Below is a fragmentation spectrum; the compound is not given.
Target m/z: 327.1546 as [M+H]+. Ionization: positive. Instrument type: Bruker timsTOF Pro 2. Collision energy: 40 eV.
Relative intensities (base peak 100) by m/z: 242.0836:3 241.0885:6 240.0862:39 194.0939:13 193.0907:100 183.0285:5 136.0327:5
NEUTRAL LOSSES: C4H9NO (morpholine) to 240.0862
FORMULA: C16H23FN2O2S
GROUPS: amide, tertiary amine, thioether, benzene ring, morpholine, aryl fluoride
SMILES: CSCc1cc(C(=O)N(C)CCN2CCOCC2)ccc1F
NAME: 4-fluoro-N-methyl-3-[(methylsulfanyl)methyl]-N-[2-(morpholin-4-yl)ethyl]benzamide
